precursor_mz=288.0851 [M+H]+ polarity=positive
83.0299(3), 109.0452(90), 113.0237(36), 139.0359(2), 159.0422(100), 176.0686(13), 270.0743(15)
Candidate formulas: C8H16ClF2N5S (-1.7 ppm), C13H12F3NO3 (+3.1 ppm), C8H10F5N5O (-9.5 ppm); 40 CHNOPSFCl formulas within 10 ppm
Formula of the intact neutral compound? C13H12F3NO3
Peak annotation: 270.0743 C13H11F3NO2+, 159.0422 C8H6F3+, 113.0237 C5H5O3+
In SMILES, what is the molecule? O=C(O)C1CC1C(=O)NC(c1ccccc1)C(F)(F)F
Instrument: Bruker timsTOF Pro 2
Which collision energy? stepped 20/40/60 eV
CCS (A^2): 162.0
